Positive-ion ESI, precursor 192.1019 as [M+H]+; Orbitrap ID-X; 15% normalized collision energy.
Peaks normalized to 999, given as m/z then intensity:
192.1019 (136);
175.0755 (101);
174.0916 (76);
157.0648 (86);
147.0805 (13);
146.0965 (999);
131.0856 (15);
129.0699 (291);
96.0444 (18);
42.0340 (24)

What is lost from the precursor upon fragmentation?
H3N (ammonia) to 175.0755; CH2O2 (formic acid (or H2O + CO)) to 146.0965
What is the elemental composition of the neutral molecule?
C11H13NO2
Give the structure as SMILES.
NC1(C(=O)O)CC(c2ccccc2)C1
